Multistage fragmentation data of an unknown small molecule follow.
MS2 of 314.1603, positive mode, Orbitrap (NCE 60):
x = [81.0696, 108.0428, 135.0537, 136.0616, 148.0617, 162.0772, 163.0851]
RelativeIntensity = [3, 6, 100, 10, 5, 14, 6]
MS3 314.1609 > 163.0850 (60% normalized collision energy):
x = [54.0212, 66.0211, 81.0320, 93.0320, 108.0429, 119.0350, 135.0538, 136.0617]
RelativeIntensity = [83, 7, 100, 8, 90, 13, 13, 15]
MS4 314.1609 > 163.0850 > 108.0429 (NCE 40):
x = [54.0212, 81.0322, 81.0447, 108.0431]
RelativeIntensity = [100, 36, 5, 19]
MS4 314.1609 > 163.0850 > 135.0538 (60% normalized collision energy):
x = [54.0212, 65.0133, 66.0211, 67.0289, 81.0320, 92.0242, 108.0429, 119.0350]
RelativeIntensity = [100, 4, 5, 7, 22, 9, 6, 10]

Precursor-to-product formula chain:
C16H20N5O2+ -(C9H11O2)-> C7H9N5+ -(C3H5N)-> C4H4N4+
C16H20N5O2+ -(C9H11O2)-> C7H9N5+ -(C2H4)-> C5H5N5+
Adduct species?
[M+H]+
Identify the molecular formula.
C16H19N5O2
Report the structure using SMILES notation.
CC(C)Oc1ccc(OCCn2cnc3c(N)ncnc32)cc1
